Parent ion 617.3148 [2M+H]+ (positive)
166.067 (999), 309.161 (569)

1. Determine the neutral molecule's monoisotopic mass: 308.1536
2. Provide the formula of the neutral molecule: C16H21FN2O3
3. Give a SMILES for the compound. CCN1CC(COC(=O)c2ccc(N(C)C)cc2F)CC1=O
4. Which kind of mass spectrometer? Bruker timsTOF Pro 2
5. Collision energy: stepped 20/40/60 eV
6. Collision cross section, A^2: 236.5
